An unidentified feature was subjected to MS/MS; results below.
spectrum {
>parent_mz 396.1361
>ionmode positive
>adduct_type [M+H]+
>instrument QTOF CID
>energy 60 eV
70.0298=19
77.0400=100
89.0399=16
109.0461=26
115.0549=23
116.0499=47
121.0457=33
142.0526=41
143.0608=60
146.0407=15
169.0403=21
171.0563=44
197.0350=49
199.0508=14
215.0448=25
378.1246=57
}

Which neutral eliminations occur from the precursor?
H2O (water) to 378.1246
Which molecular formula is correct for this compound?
C21H18FN3O4
Deduced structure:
O=C(O)c1cc(C(=O)N2CCOC(c3cccc(F)c3)C2)n(-c2ccccc2)n1
